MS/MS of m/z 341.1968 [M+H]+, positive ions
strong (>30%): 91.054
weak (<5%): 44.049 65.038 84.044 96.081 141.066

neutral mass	340.1899
formula	C19H24N4O2
diagnostic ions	91.054 = benzyl/tropylium
smiles	Cn1c(N2CC3CN(Cc4ccccc4)CC3C2)cc(=O)n(C)c1=O
instrument	Orbitrap ID-X
collision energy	NCE 60%
